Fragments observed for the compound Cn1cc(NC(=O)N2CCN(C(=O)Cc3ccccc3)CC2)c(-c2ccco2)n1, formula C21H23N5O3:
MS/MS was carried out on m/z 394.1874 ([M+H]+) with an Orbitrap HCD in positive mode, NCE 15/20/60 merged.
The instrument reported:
91.0541 <100%> = C7H7+
87.0915 <94%> = C4H11N2+
113.0708 <77%> = C5H9N2O+
205.1335 <71%> = C12H17N2O+
394.1866 <41%> = C21H24N5O3+
70.0650 <20%> = C4H8N+
190.0610 <19%> = C9H8N3O2+
249.1233 <18%>
71.0602 <16%> = C3H7N2+
121.0395 <13%> = C6H5N2O+
162.0661 <11%> = C8H8N3O+
93.0446 <9%> = C5H5N2+
276.1456 <9%> = C13H18N5O2+
44.0495 <9%> = C2H6N+
231.1129 <8%> = C13H15N2O2+
134.0712 <7%> = C7H8N3+
119.0602 <6%> = C7H7N2+
135.0552 <5%> = C7H7N2O+
42.0338 <3%> = C2H4N+
70.0286 <3%> = C3H4NO+
